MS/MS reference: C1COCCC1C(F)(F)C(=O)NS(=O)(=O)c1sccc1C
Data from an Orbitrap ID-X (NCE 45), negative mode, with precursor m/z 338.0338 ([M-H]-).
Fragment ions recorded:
338.033(0.89) "C12H14F2NO4S2-", 178.067(0.25), 175.983(0.49), 160.973(0.20), 158.061(0.11), 138.001(0.14), 128.051(0.10), 113.006(0.07), 102.948(0.46), 97.011(0.39), 77.965(0.06), 41.998(1.00) "CNO-"
